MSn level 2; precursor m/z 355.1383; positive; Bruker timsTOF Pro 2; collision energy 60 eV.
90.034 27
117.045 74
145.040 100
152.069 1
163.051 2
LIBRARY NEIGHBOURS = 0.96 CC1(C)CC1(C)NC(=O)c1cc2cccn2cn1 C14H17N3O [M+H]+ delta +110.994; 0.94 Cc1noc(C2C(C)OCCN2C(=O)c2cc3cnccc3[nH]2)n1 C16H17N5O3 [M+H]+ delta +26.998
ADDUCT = [M+H]+
NEUTRAL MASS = 354.1304
FORMULA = C16H17F3N4O2
NAME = N-(1-{imidazo[1,2-a]pyridine-2-carbonyl}-6-(trifluoromethyl)piperidin-3-yl)acetamide
SMILES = CC(=O)NC1CCC(C(F)(F)F)N(C(=O)c2cn3ccccc3n2)C1
